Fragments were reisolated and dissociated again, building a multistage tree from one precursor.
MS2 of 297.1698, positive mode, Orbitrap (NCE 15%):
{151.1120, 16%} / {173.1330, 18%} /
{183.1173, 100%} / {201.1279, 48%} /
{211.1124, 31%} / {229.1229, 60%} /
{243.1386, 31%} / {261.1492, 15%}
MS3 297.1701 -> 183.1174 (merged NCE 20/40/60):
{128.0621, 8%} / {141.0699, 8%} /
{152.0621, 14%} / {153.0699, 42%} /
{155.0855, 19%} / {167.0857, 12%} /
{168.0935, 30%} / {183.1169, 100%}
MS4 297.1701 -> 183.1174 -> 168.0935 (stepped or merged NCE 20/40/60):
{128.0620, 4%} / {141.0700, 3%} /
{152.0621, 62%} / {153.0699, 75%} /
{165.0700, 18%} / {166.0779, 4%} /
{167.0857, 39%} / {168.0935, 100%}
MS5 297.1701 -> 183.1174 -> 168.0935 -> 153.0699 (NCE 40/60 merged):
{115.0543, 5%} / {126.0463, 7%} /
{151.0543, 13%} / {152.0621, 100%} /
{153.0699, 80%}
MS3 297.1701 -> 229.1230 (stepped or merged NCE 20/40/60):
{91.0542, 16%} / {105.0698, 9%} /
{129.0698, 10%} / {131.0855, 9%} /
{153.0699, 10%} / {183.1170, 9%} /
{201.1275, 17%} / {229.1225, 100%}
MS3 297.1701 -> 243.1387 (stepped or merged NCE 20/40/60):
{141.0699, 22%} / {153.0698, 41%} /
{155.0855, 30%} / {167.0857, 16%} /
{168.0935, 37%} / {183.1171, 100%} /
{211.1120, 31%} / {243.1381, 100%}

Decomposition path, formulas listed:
C16H25O5+ -(C2H10O5)-> C14H15+ -(CH3)-> C13H12+ -(CH3)-> C12H9+
C16H25O5+ -(CH8O3)-> C15H17O2+
C16H25O5+ -(H6O3)-> C16H19O2+
ADDUCT	[M+H]+
FORMULA	C16H24O5
SMILES	C=CC1(C)CC(O)C(C(=C)C(=O)OC)C(O)C1C(=C)CO
NAME	METHYL 2-[4-ETHENYL-2,6-DIHYDROXY-3-(3-HYDROXYPROP-1-EN-2-YL)-4-METHYLCYCLOHEXYL]PROP-2-ENOATE
REPORTED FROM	Centaurea aspera
